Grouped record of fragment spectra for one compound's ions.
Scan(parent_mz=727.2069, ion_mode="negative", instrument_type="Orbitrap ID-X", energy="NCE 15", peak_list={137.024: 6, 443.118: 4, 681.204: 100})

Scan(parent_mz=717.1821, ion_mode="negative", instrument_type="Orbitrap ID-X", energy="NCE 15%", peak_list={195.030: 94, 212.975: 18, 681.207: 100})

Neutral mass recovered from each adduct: 682.2087 from 727.2069 as [M+HCOO]-; 682.2127 from 717.1821 as [M+Cl]-.
Question: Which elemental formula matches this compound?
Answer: C31H38O17
Question: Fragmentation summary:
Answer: from the [M+Cl]- precursor, 681.207 C31H37O17-, 195.030 C9H7O5-
Question: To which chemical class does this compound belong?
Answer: Cinnamic acids and derivatives / Hydroxycinnamic acids and derivatives
Question: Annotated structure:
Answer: C1(OC(=O)C=Cc2cc(OC)c(OC)c(OC)c2)C(O)C(CO)OC1(CO)OC1OC(COC(=O)c2ccc(O)cc2)C(O)C(O)C1O
Question: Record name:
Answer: Tenuifoliside A
Question: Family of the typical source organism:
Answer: Polygalaceae
